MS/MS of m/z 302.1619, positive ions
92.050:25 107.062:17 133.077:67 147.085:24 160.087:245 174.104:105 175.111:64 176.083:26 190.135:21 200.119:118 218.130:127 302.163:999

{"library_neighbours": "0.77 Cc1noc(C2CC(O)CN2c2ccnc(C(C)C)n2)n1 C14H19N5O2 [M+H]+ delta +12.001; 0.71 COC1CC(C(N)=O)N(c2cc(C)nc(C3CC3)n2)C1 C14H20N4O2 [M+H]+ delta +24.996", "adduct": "[M+H]+", "formula": "C15H19N5O2", "smiles": "Cc1cc(N2CC(O)CC2c2nc(C)no2)nc(C2CC2)n1", "instrument": "Bruker timsTOF Pro 2", "collision_energy": "20/40/60 eV combined", "ccs": "170.6"}
